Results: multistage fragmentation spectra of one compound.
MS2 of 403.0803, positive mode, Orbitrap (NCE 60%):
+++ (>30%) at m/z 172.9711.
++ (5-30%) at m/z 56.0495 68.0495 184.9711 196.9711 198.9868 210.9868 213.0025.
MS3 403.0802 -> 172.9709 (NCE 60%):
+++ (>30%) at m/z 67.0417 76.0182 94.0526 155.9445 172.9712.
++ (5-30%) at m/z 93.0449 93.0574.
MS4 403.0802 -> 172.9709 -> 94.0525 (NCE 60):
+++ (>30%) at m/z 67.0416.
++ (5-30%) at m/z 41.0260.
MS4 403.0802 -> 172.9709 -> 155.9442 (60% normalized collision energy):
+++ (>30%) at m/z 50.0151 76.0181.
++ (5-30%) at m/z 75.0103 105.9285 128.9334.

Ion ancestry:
C15H24BrN4O2S+ -(C10H18N2O2S)-> C5H6BrN2+ -(Br)-> C5H6N2+
C15H24BrN4O2S+ -(C10H18N2O2S)-> C5H6BrN2+ -(H3N)-> C5H3BrN+
- Give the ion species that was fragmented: [M+H]+
- what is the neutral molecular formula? C15H23BrN4O2S
- Assigned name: 1-(5-bromopyridin-2-yl)-4-[(4-methylpiperidin-1-yl)sulfonyl]piperazine
- Connectivity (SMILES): CC1CCN(S(=O)(=O)N2CCN(c3ccc(Br)cn3)CC2)CC1
